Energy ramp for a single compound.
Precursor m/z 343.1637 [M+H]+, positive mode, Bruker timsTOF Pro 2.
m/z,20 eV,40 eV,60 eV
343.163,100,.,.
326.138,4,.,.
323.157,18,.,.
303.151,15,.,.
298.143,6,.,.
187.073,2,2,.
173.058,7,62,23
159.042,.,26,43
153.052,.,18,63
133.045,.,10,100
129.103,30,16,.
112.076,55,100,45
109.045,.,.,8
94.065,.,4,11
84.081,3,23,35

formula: C17H21F3N2O2
smiles: CC(CC(=O)N1CCC(C(N)=O)CC1)c1ccc(C(F)(F)F)cc1
